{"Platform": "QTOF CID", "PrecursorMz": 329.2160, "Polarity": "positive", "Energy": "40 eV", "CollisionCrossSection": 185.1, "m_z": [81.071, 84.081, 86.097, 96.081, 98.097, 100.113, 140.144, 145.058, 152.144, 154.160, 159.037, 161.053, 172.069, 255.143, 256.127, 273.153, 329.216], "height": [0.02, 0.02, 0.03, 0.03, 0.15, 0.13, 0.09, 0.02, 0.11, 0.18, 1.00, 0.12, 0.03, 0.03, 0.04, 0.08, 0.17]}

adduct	[M+H]+
formula	C16H26F2N4O
smiles	FC(F)c1cc(C(=O)NCC2CCCN(CC(C)C)C2)nn1C
